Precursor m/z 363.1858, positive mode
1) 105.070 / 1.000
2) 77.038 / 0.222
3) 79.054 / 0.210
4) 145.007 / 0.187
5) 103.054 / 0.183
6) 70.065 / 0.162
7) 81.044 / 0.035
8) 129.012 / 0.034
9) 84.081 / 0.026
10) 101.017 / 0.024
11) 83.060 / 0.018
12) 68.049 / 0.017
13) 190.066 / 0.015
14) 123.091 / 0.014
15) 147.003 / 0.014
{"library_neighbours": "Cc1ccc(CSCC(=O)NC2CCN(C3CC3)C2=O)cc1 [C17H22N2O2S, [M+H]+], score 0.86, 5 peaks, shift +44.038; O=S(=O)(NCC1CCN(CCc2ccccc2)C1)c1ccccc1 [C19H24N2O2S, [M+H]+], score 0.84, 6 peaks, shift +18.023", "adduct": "[M+H]+", "candidate_formulas": "C18H32ClO3P (+2.1 ppm), C12H25F3N4O5 (+2.3 ppm), C18H26N4O2S (+2.4 ppm), C17H25F3N2O3 (-8.8 ppm), C14H28F2O8 (+9.1 ppm); 59 CHNOPSFCl formulas within 10 ppm", "formula": "C18H26N4O2S", "fragments": "105.070 C8H9+, 79.054 C6H7+, 77.038 C6H5+", "name": "N-ethyl-1-methyl-N-[1-(1-phenylethyl)pyrrolidin-3-yl]-1H-imidazole-4-sulfonamide", "smiles": "CCN(C1CCN(C(C)c2ccccc2)C1)S(=O)(=O)c1cn(C)cn1", "instrument": "Bruker timsTOF Pro 2", "collision_energy": "60 eV", "ccs": "182.6"}
